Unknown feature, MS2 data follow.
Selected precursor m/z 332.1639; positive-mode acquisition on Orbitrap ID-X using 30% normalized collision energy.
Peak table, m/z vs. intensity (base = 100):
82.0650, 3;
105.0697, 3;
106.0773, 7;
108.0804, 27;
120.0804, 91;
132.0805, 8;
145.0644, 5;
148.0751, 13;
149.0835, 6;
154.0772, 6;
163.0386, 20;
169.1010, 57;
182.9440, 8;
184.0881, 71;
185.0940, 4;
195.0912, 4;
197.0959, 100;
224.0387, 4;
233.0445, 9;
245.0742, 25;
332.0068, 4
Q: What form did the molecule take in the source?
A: [M+H]+
Q: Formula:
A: C22H21NO2
Q: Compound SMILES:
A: c1(C)cccc(NC(=O)COc2ccc(-c3ccc(C)cc3)cc2)c1
Q: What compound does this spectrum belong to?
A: N-(3-methylphenyl)-2-[4-(4-methylphenyl)phenoxy]acetamide
